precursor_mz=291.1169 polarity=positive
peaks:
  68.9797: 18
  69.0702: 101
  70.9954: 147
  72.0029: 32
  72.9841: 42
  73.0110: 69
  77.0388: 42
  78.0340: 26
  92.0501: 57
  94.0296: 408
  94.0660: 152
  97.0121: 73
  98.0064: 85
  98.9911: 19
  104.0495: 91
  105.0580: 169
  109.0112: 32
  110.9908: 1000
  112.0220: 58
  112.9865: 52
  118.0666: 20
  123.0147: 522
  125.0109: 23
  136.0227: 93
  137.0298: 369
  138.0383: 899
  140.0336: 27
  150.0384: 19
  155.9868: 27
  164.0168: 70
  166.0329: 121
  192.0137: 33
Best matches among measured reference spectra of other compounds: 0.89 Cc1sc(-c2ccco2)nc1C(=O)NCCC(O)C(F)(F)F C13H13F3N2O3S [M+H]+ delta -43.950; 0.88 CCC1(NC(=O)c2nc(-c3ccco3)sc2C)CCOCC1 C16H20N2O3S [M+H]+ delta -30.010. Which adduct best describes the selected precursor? [M+H]+. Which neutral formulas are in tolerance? C8H18N8S2 (+0.1 ppm), C15H18N2O2S (+2.5 ppm), C20H15FO (-3.7 ppm), C10H18F4N2OS (+7.0 ppm); 37 CHNOPSFCl formulas within 10 ppm. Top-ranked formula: C15H18N2O2S. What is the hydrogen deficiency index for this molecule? 8. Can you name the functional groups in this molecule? amide, furan, thiazole. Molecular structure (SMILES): Cc1sc(-c2ccco2)nc1C(=O)N(C)C1CCCC1. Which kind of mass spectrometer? Bruker timsTOF Pro 2. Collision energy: 60 eV. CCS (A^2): 169.0.
